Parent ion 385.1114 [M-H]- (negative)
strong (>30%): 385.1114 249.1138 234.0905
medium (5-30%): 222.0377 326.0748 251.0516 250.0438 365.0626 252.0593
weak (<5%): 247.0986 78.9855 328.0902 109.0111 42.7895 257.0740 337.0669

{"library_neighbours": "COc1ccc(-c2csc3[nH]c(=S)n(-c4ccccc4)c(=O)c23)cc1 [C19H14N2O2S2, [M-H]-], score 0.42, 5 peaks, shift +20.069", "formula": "C22H18N4OS", "class": "Organosulfur compounds > Thioethers > Aryl thioethers", "smiles": "c1(C(=O)NC)ccccc1Sc1ccc2c(C=Cc3ccccn3)n[nH]c2c1", "name": "Axitinib", "instrument": "Orbitrap ID-X", "collision_energy": "stepped or merged NCE 20/45/60"}
